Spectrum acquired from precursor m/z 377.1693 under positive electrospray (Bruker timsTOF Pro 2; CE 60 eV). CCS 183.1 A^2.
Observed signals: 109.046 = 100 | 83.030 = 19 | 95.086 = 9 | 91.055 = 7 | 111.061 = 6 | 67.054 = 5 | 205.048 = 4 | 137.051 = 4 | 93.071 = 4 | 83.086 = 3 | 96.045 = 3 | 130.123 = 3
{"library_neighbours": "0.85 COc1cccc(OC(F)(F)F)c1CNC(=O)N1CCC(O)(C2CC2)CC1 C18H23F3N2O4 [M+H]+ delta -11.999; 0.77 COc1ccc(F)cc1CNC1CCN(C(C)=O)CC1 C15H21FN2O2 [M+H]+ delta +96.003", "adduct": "[M+H]+", "candidate_formulas": "C17H23F3N2O4 (+2.7 ppm), C13H22F2N8OS (+4.0 ppm), C14H26Cl2N8 (-9.9 ppm); 97 CHNOPSFCl formulas within 10 ppm", "formula": "C17H23F3N2O4", "fragments": "205.048 C9H8F3O2+, 95.086 C7H11+, 83.086 C6H11+, 67.054 C5H7+", "smiles": "COc1cccc(OC(F)(F)F)c1CNC(=O)N1CC(C)C(C)(CO)C1"}
